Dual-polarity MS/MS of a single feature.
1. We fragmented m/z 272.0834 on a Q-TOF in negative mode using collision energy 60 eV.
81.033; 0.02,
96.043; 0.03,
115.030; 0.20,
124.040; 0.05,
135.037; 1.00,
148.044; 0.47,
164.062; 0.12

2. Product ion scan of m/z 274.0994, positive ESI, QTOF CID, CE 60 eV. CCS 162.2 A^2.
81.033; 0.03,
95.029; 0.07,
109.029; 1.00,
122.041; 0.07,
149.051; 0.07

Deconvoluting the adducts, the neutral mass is 273.0907 from 272.0834 as [M-H]-; 273.0921 from 274.0994 as [M+H]+.
- Molecular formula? C14H12FN3O2
- Which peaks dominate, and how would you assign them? from the [M-H]- precursor, 164.062 C8H7FN3-; 148.044 C8H5FN2-; 135.037 C7H4FN2-; 124.040 C6H6NO2-; 115.030 C7H3N2-
- Putative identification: N-[(5-fluoro-1H-1,3-benzodiazol-2-yl)methyl]-2-methylfuran-3-carboxamide
- Top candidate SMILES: Cc1occc1C(=O)NCc1nc2cc(F)ccc2[nH]1
